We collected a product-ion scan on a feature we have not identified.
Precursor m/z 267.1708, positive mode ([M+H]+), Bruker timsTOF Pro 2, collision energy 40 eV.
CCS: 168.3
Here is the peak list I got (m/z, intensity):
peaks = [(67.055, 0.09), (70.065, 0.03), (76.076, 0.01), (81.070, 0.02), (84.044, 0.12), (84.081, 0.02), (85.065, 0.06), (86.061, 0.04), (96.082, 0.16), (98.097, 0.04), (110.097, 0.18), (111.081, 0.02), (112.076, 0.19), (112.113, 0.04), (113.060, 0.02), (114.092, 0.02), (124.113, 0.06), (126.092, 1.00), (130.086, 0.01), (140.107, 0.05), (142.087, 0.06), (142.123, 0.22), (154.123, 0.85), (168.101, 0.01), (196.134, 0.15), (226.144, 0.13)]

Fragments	196.134 C11H18NO2+, 154.123 C9H16NO+, 142.123 C8H16NO+, 126.092 C7H12NO+, 112.076 C6H10NO+, 110.097 C7H12N+, 96.082 C6H10N+, 84.044 C4H6NO+
Formula	C14H22N2O3
Rdbe	5
Groups	amide
Smiles	CC(=O)N1CC(C(=O)N2CCCOC3CCCC32)C1
